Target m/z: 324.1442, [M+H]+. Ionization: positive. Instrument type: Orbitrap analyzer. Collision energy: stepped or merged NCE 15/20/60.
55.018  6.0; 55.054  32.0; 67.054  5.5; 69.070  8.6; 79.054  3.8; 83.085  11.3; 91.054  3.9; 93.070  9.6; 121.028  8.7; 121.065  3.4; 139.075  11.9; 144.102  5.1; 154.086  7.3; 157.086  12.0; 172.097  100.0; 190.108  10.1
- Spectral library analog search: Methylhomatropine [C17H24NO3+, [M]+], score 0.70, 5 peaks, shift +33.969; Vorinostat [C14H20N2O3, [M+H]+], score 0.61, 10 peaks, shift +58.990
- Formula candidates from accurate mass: C16H21NO6 (+0.1 ppm), C15H16F3N5 (+3.5 ppm), C17H22FNO2S (+4.3 ppm); 18 CHNOPSFCl formulas within 5 ppm
- Deduce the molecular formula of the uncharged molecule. C16H21NO6
- Give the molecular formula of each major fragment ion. 172.097 C8H14NO3+; 157.086 C8H13O3+; 139.075 C8H11O2+; 83.085 C6H11+; 55.054 C4H7+
- RDBE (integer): 7
- Elucidated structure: COC(=O)c1ccc(OC(=O)CCCCCCC(=O)NO)cc1
- What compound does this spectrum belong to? Remetinostat
